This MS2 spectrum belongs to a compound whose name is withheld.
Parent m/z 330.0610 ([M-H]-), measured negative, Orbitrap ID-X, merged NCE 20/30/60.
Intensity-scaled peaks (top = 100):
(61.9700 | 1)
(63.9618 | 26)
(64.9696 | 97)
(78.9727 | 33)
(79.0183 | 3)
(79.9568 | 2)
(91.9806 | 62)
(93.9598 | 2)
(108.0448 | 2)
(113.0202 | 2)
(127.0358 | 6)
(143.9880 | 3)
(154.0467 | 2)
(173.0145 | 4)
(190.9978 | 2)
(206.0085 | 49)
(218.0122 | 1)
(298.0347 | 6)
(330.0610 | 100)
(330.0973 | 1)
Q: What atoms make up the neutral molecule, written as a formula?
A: C14H15F2NO4S
Q: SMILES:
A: COC(CNS(=O)(=O)Cc1cc(F)cc(F)c1)c1ccco1
